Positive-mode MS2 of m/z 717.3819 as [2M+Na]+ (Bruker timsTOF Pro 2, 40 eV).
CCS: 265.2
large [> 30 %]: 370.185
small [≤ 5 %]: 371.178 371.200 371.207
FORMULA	C17H25N5O3
FRAGMENTS	370.185 C17H25N5NaO3+
